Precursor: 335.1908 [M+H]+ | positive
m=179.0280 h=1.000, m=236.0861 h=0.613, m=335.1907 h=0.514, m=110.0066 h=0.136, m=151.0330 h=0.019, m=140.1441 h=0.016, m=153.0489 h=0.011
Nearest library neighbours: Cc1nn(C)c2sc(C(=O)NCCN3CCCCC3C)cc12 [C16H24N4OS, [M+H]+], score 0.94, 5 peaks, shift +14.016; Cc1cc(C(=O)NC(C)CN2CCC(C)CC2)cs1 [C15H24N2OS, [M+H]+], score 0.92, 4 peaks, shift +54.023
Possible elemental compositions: C11H25F3N4O4 (+2.2 ppm), C17H26N4OS (+2.4 ppm), C13H26N4O6 (-5.1 ppm); 29 CHNOPSFCl formulas within 10 ppm
What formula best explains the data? C17H26N4OS
Annotated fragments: 236.0861 C11H14N3OS+; 179.0280 C8H7N2OS+
SMILES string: c1(C(=O)NCC(C)N2CCC(C)CC2)cc2c(C)nn(C)c2s1
Instrument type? Bruker timsTOF Pro 2
CE: 20/40/60 eV combined
CCS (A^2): 186.0
